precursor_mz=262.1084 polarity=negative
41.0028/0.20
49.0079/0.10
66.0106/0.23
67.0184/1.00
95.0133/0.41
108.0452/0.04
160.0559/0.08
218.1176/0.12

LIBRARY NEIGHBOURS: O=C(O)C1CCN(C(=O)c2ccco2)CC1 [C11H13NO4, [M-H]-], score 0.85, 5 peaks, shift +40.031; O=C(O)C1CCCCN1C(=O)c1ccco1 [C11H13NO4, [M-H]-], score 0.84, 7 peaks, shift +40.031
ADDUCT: [M-H]-
CANDIDATE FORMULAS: C14H17NO4 (-0.3 ppm), C8H18N5O3P (+3.6 ppm), C11H18FNO5 (-4.7 ppm), C7H14F5N5 (-4.8 ppm), C15H18FNS (+4.9 ppm); 9 CHNOPSFCl formulas within 5 ppm
FORMULA: C14H17NO4
FRAGMENTS: 218.1176 C13H16NO2-; 95.0133 C5H3O2-; 67.0184 C4H3O-; 66.0106 C4H2O-; 41.0028 C2HO-
NEUTRAL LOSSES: CO2 (carbon dioxide) to 218.1176
SMILES: C12CCCCC1CC(C(=O)O)N2C(=O)c1ccco1
INSTRUMENT: Orbitrap ID-X
COLLISION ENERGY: 60% (normalized)
